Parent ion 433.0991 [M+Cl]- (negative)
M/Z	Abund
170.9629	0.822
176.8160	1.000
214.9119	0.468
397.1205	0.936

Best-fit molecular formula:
C19H16F2N6O2
Translate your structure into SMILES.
O=C(NCCn1ncc2c(NCc3ccco3)ncnc21)c1ccc(F)cc1F
MS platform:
Orbitrap ID-X
Energy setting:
NCE 15
